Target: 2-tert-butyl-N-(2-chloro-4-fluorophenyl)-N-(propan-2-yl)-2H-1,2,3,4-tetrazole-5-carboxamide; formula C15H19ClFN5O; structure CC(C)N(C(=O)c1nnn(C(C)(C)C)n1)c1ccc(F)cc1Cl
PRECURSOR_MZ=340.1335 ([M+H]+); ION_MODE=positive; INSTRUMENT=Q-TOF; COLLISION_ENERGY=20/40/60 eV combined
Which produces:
122.041 87
141.986 235 C6H2ClFN+
144.002 285 C6H4ClFN+
151.043 99
168.997 499
171.996 216 C7H4ClFNO+
179.050 186
185.004 171
186.048 127 C9H10ClFN+
196.992 466
214.019 301
214.044 85 C10H10ClFNO+
221.095 83
242.024 399 C8H6ClFN5O+
256.065 220
284.071 999 C11H12ClFN5O+
Ion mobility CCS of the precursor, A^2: 267.7
